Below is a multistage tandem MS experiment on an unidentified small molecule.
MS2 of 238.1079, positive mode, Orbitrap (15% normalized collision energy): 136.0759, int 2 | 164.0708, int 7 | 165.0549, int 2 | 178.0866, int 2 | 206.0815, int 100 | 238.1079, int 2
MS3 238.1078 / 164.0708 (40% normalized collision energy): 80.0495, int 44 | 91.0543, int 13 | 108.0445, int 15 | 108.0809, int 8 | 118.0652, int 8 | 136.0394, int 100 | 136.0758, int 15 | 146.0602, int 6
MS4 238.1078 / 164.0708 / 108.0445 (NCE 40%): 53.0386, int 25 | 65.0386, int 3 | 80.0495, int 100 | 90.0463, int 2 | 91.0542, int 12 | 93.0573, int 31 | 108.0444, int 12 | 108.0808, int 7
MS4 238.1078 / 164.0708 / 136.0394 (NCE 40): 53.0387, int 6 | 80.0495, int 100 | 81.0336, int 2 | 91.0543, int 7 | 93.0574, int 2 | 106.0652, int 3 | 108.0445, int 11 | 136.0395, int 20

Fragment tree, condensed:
C12H16NO4+, minus C3H6O2 gives C9H10NO2+, minus C3H4O gives C6H6NO+
C12H16NO4+, minus C3H6O2 gives C9H10NO2+, minus C2H4 gives C7H6NO2+
Fragmented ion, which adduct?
[M+H]+
Composition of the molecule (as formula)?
C12H15NO4
Which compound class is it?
Benzene and substituted derivatives / Benzoic acids and derivatives
Proposed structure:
CCOc1cc(NC(C)=O)ccc1C(=O)OC
Molecule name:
Ethopabate
